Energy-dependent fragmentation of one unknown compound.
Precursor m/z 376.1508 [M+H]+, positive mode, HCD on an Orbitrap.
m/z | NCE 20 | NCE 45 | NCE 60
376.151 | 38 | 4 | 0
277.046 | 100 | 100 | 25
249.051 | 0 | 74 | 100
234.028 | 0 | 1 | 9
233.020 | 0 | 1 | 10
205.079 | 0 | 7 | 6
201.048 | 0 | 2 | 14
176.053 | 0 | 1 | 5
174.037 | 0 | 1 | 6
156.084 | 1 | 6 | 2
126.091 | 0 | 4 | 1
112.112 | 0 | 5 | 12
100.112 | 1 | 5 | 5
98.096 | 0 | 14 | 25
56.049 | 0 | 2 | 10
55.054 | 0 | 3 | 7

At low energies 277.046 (C13H13N2OS2+) dominates the spectrum; 249.051 (C12H13N2S2+) does so at high energies.
Fragments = 277.046 C13H13N2OS2+; 249.051 C12H13N2S2+; 201.048 C11H9N2S+; 112.112 C7H14N+; 98.096 C6H12N+; 56.049 C3H6N+
Formula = C19H25N3OS2
Smiles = CC1CCN(C(=O)CSc2ncnc3sc4c(c23)CCC(C)C4)CC1
